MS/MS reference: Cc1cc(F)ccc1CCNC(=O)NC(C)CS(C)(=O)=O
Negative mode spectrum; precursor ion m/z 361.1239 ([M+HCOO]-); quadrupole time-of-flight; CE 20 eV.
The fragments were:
- dominant (above 30% of base peak): 195.0938 [C10H12FN2O-]
- intermediate (5-30%): 119.0175 [C4H7O2S-]; 315.1193 [C14H20FN2O3S-]
- minor (below 5%): 361.1268
CCS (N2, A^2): 184.1
